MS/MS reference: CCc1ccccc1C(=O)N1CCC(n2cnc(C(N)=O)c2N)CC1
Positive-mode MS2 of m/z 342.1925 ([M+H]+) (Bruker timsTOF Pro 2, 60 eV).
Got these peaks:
- tall (>30%): 105.070,133.065
- medium (5-30%): 77.039,79.055,91.054,103.055,115.055
- short (<5%): 110.035
